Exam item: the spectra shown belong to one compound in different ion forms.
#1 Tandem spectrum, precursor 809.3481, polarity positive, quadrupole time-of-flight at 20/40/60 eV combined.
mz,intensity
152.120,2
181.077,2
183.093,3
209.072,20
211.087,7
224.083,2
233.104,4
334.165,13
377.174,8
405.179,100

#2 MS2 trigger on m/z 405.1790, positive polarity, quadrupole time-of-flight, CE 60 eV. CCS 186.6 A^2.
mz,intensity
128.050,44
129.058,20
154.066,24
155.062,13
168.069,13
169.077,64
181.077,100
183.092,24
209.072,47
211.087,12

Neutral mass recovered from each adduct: 404.1704 from 809.3481 as [2M+H]+; 404.1717 from 405.1790 as [M+H]+.
formula: C20H20N8O2
fragments: from the [M+H]+ precursor, 129.058 C9H7N+; 128.050 C9H6N+
smiles: N1(C(=O)c2nnn(-c3cccc4cccnc34)c2C)CCCC(c2nc(=O)[nH][nH]2)C1
